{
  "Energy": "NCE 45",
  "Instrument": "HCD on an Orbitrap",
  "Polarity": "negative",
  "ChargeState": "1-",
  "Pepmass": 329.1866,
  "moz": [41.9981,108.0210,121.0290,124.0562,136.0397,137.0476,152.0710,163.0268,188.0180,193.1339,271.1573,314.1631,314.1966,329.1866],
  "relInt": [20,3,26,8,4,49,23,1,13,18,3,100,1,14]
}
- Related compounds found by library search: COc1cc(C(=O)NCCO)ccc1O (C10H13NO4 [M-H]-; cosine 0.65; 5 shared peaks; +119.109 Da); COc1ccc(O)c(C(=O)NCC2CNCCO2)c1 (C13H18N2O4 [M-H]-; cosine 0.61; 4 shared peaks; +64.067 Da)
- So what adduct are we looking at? [M-H]-
- Proposed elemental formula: C19H26N2O3
- Assign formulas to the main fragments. 314.1631 C18H22N2O3-, 271.1573 C17H21NO2-, 193.1339 C11H17N2O-, 152.0710 C8H10NO2-, 137.0476 C7H7NO2-, 136.0397 C7H6NO2-, 121.0290 C7H5O2-, 41.9981 CNO-
- How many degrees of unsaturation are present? 8
- Which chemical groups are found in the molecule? phenol; methoxy; urea; benzene ring
- Structure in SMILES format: COc1ccc(CNC(=O)NC23CC4CC(CC(C4)C2)C3)cc1O
